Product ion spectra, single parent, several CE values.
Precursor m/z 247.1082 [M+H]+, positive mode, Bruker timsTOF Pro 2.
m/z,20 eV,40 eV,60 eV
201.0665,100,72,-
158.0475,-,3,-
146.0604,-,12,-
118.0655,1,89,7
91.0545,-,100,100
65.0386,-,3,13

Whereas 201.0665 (C11H9N2O2+) is the most intense fragment under gentle conditions, 91.0545 (C7H7+) prevails under harsh ones.
{"fragments": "201.0665 C11H9N2O2+; 91.0545 C7H7+", "formula": "C13H14N2O3", "smiles": "c1(-n2cc(O)c(C(=O)OCC)n2)ccc(C)cc1"}
